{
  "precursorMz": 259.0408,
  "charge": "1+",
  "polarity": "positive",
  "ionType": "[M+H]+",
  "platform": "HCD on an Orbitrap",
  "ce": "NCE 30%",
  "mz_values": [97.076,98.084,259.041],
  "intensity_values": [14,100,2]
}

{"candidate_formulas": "C11H8F2O5 (-1.8 ppm), C9H11ClN4OS (-2.7 ppm), C11H12Cl2N2O (+3.3 ppm); 17 CHNOPSFCl formulas within 5 ppm", "formula": "C11H12Cl2N2O", "fragments": "98.084 C5H10N2+, 97.076 C5H9N2+", "rdbe": "6", "class": "Benzenoids > Benzene and substituted derivatives > Halobenzenes", "name": "Lofexidine", "smiles": "CC(Oc1c(Cl)cccc1Cl)C1=NCCN1"}
